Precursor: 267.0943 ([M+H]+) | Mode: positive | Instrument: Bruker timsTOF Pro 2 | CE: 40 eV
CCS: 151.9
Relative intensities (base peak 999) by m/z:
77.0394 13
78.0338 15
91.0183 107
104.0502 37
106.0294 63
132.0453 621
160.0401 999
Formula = C13H12F2N2O2
Smiles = Cc1nc2c(C(=O)N3CC(F)C(F)C3)cccc2o1
Name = 4-[(3R,4S)-3,4-difluoropyrrolidine-1-carbonyl]-2-methyl-1,3-benzoxazole
